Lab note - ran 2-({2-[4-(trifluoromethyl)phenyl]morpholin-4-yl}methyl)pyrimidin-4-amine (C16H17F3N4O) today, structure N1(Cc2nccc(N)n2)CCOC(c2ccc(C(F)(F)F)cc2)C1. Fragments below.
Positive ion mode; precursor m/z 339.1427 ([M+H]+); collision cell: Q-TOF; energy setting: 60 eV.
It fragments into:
x=69.045 y=23; x=81.045 y=22; x=96.056 y=28; x=108.056 y=12; x=109.064 y=100; x=130.065 y=21
x=131.073 y=18; x=133.045 y=20; x=159.042 y=14; x=198.053 y=22; x=200.069 y=20
Collision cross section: 180.6
